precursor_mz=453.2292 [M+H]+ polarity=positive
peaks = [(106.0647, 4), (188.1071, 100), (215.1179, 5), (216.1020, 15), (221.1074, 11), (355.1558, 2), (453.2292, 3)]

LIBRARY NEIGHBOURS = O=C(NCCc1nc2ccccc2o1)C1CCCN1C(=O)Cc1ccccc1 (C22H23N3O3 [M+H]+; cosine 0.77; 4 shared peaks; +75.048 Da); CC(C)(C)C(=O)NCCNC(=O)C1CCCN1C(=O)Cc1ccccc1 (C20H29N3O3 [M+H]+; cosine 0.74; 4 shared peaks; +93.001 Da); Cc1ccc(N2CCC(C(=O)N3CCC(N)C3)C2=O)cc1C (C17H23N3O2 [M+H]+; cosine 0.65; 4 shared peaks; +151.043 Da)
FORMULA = C28H28N4O2
PRECURSOR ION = C28H29N4O2+
SMILES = CC(C)C(C(=O)NC(Cc1ccccc1)c1nc2ccccc2[nH]1)N1Cc2ccccc2C1=O
INSTRUMENT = Orbitrap ID-X
COLLISION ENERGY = NCE 30%
